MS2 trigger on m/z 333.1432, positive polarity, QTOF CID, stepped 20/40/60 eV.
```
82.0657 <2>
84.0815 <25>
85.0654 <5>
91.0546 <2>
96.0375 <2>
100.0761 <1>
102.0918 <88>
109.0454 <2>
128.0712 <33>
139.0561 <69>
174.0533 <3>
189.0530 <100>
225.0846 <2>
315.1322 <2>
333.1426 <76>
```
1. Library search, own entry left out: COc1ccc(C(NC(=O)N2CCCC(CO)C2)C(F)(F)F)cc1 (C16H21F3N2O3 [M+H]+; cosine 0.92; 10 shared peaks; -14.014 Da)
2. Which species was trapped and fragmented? [M+H]+
3. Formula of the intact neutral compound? C15H19F3N2O3
4. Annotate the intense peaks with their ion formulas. 189.0530 C9H8F3O+; 128.0712 C6H10NO2+; 102.0918 C5H12NO+; 85.0654 C5H9O+; 84.0815 C5H10N+
5. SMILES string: COc1ccc(C(NC(=O)N2CCCC2CO)C(F)(F)F)cc1
